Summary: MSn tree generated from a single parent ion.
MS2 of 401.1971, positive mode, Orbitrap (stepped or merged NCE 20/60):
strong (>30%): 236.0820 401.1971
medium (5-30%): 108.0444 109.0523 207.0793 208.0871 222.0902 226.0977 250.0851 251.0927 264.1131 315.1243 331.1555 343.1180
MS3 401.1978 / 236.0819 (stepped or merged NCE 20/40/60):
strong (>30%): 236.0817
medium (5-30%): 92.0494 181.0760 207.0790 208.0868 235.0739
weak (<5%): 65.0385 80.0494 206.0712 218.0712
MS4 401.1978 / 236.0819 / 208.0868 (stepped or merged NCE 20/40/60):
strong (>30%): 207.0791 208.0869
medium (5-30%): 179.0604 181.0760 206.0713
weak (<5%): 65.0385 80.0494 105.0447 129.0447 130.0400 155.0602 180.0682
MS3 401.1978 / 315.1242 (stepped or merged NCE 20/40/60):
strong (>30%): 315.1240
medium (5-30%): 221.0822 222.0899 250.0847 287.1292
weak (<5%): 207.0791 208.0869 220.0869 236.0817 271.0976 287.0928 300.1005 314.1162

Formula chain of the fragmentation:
C24H25N4O2+, minus C10H15NO gives C14H10N3O+, minus CO gives C13H10N3+
C24H25N4O2+, minus C5H10O gives C19H15N4O+
Adduct: [M+H]+
Formula: C24H24N4O2
Smiles: CCOc1ccc(Nc2nc3ccccc3nc2Nc2ccc(OCC)cc2)cc1
